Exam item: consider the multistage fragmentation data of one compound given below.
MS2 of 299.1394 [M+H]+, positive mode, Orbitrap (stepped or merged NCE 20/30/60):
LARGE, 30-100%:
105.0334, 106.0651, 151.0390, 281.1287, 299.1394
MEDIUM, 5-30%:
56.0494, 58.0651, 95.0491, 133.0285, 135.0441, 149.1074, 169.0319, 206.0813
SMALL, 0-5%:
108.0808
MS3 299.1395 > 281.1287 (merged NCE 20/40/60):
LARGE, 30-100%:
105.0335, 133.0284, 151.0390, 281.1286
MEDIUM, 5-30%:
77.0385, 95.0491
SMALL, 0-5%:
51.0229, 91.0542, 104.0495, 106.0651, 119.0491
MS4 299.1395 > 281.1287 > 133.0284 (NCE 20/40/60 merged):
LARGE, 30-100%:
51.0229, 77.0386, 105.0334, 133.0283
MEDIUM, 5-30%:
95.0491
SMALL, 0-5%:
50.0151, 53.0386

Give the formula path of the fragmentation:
C17H19N2O3+ -(H2O)-> C17H17N2O2+ -(C9H12N2)-> C8H5O2+
1. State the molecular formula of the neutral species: C17H18N2O3
2. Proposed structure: O=C(O)c1cccc2c1OCCN(CCc1cccnc1)C2
